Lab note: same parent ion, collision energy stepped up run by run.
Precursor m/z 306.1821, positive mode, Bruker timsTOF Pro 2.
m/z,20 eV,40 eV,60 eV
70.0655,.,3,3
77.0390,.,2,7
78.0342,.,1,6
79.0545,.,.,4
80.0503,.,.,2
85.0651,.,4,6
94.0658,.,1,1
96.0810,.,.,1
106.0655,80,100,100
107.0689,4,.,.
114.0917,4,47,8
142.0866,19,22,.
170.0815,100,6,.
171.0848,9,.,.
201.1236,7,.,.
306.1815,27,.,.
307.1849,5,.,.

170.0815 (C8H12NO3+) dominates at low energy and 106.0655 (C7H8N+) at high energy.
{"adduct": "[M+H]+", "fragments": "170.0815 C8H12NO3+; 142.0866 C7H12NO2+; 114.0917 C6H12NO+; 106.0655 C7H8N+", "formula": "C16H23N3O3", "smiles": "CN(CCc1ccncc1)C(=O)CN1CCCCC(O)C1=O"}
